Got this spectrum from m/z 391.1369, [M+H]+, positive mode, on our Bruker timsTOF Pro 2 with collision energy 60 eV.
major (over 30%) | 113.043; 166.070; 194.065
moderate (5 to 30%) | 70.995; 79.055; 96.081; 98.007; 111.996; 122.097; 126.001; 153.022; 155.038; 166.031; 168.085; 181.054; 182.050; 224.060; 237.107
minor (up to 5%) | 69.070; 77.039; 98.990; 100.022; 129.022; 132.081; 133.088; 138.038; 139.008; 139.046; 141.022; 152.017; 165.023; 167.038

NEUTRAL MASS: 390.1281
PRECURSOR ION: C19H24ClN4OS+
FRAGMENTS: 194.065 C10H12NOS+, 166.070 C9H12NS+, 98.007 C4H4NS+
FORMULA: C19H23ClN4OS
RDBE: 10
GROUPS: amide, aniline nitrogen, pyridine, piperazine, thiazole, aryl chloride
SMILES: Cc1nc(C2CCCC2)sc1C(=O)N1CCN(c2ccc(Cl)cn2)CC1
